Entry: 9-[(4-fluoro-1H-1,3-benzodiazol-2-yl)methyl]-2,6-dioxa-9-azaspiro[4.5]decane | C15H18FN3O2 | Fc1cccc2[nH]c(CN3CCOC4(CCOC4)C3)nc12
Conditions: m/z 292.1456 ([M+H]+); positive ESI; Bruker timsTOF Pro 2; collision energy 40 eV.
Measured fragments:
above 30% of base peak: [126.092 [C7H12NO+],156.103 [C8H14NO2+]]
5-30%: [86.061 [C4H8NO+],149.052 [C8H6FN2+]]
below 5%: [70.066 [C4H8N+],71.074 [C4H9N+],72.082 [C4H10N+],83.050 [C5H7O+],100.077 [C5H10NO+],112.077 [C6H10NO+]]
